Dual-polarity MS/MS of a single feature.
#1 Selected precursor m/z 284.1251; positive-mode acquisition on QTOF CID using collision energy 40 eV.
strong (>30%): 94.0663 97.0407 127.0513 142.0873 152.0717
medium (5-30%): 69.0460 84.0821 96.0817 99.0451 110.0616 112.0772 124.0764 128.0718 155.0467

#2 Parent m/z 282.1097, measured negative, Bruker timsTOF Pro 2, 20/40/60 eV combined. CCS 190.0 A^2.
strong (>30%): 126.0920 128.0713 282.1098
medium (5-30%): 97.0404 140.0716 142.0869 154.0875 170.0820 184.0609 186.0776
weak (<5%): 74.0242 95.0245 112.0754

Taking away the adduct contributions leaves 283.1178 from 284.1251 as [M+H]+, 283.1170 from 282.1097 as [M-H]-.
1. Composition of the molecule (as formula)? C12H17N3O5
2. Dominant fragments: from the [M+H]+ precursor, 152.0717 C8H10NO2+, 142.0873 C7H12NO2+, 127.0513 C5H7N2O2+, 97.0407 C4H5N2O+, 94.0663 C6H8N+
3. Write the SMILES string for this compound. Cc1noc(COCC(=O)N2CCCC(C(=O)O)C2)n1
